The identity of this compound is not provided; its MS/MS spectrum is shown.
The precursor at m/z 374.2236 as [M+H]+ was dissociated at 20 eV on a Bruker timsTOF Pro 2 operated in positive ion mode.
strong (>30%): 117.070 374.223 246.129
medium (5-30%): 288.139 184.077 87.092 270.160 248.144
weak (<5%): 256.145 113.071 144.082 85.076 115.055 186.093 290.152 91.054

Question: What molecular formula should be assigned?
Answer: C24H27N3O
Question: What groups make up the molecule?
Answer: amide; tertiary amine; benzene ring; indole; piperazine
Question: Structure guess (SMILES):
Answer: O=C(CCc1c[nH]c2ccccc12)N1CCN(CC=Cc2ccccc2)CC1
